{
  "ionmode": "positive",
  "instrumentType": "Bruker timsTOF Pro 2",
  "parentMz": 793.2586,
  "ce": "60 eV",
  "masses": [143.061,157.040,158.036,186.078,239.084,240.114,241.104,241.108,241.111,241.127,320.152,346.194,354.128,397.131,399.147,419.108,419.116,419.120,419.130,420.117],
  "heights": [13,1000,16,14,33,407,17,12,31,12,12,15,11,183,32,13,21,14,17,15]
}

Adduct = [2M+H]+
Formula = C20H20N4O3S
Precursor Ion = C40H41N8O6S2+
Fragments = 240.114 C14H14N3O+; 157.040 C9H5N2O+
Smiles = O=C(c1ccc2nccnc2c1)N1CCC(NS(=O)(=O)c2ccccc2)CC1
Name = N-[1-(quinoxaline-6-carbonyl)piperidin-4-yl]benzenesulfonamide
